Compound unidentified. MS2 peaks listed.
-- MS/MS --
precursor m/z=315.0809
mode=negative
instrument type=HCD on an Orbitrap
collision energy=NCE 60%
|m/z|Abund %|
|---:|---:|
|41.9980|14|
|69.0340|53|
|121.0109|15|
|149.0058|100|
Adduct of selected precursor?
[M-H]-
From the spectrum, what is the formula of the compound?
C16H16N2O3S
Structural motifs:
amide, furan, thiophene
Predicted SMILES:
Cc1noc(C)c1CC(=O)NCc1cc(-c2ccco2)cs1
